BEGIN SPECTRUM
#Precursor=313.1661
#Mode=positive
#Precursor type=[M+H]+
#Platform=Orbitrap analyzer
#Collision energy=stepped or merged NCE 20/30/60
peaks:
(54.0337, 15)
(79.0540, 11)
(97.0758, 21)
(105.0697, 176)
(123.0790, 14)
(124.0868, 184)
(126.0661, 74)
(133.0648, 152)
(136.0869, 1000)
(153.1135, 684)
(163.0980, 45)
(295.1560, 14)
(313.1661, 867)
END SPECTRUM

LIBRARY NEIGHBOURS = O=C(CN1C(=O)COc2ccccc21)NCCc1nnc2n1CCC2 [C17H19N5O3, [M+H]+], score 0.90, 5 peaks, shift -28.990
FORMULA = C17H20N4O2
FRAGMENTS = 163.0980 C8H11N4+, 153.1135 C7H13N4+, 136.0869 C7H10N3+, 133.0648 C9H9O+, 124.0868 C6H10N3+, 105.0697 C8H9+
SMILES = O=C(NCCc1nnc2n1CCC2)C1CCOc2ccccc21
